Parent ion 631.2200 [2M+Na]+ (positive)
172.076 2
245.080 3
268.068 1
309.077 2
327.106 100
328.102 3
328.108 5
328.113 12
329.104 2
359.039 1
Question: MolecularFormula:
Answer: C12H15F3N4O2
Question: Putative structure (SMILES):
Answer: NC(=O)CC1(O)CCCN(c2ccc(C(F)(F)F)nn2)C1
Question: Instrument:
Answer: Bruker timsTOF Pro 2
Question: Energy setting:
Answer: 60 eV
Question: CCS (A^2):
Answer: 218.2
